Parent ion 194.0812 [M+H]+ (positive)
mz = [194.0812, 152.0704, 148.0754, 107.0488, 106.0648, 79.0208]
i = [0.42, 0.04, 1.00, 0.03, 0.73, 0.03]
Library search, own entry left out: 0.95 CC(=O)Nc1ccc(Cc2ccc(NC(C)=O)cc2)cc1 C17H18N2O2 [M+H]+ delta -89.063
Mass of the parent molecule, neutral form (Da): 193.0739
What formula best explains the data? C10H11NO3
Label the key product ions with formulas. 152.0704 C8H10NO2+, 148.0754 C9H10NO+, 106.0648 C7H8N+
Neutral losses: C2H2O (ketene) to 152.0704; CH2O2 (formic acid (or H2O + CO)) to 148.0754
Chemical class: Benzenoids / Benzene and substituted derivatives
Chemical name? actarit
Which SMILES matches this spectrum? c1(NC(C)=O)ccc(CC(=O)O)cc1
Instrument: Orbitrap ID-X
Collision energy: NCE 20
